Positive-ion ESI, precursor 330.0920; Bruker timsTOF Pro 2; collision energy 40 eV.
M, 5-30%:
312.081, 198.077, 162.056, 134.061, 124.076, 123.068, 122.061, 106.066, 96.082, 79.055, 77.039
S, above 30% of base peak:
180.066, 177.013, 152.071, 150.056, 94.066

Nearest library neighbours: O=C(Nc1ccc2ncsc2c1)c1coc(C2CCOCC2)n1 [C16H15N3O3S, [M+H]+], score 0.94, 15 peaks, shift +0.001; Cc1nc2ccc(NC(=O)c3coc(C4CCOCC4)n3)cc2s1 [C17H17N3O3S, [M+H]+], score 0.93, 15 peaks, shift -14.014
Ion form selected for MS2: [M+H]+
Candidate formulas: C16H15N3O3S (+4.0 ppm), C11H16ClN7OS (+6.6 ppm), C11H13F2N7OS (-7.0 ppm); 72 CHNOPSFCl formulas within 10 ppm
Composition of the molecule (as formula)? C16H15N3O3S
Structure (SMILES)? O=C(Nc1ccc2scnc2c1)c1coc(C2CCOCC2)n1
